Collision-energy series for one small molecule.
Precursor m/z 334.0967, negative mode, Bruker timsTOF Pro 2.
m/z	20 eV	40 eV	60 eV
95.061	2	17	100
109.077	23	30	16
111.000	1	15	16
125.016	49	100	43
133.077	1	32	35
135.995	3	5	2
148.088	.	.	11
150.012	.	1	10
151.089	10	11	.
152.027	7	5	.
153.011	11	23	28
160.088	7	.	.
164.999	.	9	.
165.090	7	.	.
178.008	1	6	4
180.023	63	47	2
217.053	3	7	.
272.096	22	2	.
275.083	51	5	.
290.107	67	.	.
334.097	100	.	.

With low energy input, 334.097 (C16H17ClN3O3-) is the prominent product ion; with high energy input, 95.061 (C5H7N2-) is.
Ion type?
[M-H]-
Which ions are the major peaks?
290.107 C15H17ClN3O-; 272.096 C15H15ClN3-; 180.023 C9H7ClNO-; 153.011 C8H6ClO-; 151.089 C8H11N2O-; 148.088 C8H10N3-; 125.016 C7H6Cl-; 111.000 C6H4Cl-
Formula:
C16H18ClN3O3
Give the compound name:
2-{N-[(4-chlorophenyl)methyl]-1-(3-ethyl-1-methyl-1H-pyrazol-5-yl)formamido}acetic acid
Identify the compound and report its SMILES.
CCc1cc(C(=O)N(CC(=O)O)Cc2ccc(Cl)cc2)n(C)n1
